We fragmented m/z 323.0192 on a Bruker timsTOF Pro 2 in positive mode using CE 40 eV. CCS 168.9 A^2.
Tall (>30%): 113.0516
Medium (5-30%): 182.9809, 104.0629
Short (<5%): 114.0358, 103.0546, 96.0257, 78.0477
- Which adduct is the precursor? [M+H]+
- Predicted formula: C14H12BrFN2O
- Suggested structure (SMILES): CC(C(=O)Nc1ccncc1F)c1ccc(Br)cc1
